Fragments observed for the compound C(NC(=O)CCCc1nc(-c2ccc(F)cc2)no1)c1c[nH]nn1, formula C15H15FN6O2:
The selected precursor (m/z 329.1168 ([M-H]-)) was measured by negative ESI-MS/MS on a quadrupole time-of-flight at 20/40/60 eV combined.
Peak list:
s, > 30 %: 248.0847 [C12H11FN3O2-], 329.1178 [C15H14FN6O2-]
m, 5–30 %: 68.0257 [C2H2N3-], 97.0519 [C3H5N4-], 98.0361, 139.0625 [C5H7N4O-], 151.0629 [C6H7N4O-], 177.0471 [C9H6FN2O-], 189.0468 [C10H6FN2O-]
w, ≤ 5 %: 258.0799
